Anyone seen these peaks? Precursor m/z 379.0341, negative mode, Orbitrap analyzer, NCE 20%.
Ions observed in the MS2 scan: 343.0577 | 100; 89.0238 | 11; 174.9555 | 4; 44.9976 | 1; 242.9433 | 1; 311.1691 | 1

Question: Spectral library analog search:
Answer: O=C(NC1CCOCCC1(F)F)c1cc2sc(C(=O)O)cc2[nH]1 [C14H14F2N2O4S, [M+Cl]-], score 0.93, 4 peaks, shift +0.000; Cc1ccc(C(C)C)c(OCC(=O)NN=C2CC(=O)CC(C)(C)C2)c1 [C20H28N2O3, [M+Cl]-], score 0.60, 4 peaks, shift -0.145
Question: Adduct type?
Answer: [M+Cl]-
Question: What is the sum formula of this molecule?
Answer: C14H12ClF3N4O
Question: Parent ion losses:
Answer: ClH (hydrogen chloride) to 343.0577
Question: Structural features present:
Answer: amide; benzene ring; pyrazole; trifluoromethyl; aryl chloride
Question: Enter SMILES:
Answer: O=C(Nc1ccc(Cl)cc1)c1cnn2c1NCCC2C(F)(F)F
